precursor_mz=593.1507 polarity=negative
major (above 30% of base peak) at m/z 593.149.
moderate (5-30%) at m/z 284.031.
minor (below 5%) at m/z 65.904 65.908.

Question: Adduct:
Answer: [M-H]-
Question: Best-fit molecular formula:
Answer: C27H30O15
Question: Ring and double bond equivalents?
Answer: 13
Question: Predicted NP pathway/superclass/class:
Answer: Shikimates and Phenylpropanoids > Flavonoids
Question: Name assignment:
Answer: kaempferol 3-neohesperidoside
Question: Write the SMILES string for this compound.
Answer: CC1OC(OC2C(Oc3c(-c4ccc(O)cc4)oc4cc(O)cc(O)c4c3=O)OC(CO)C(O)C2O)C(O)C(O)C1O
Question: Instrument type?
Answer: Orbitrap ID-X
Question: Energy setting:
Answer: NCE 20%
